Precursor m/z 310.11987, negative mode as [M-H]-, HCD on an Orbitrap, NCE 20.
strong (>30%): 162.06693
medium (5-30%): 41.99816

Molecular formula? C17H17N3O3
Write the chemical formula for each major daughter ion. 162.06693 C8H8N3O-, 41.99816 CNO-
Canonical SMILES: O=C(NCC(C(=O)O)c1ccccc1)c1ccnc(C2CC2)n1
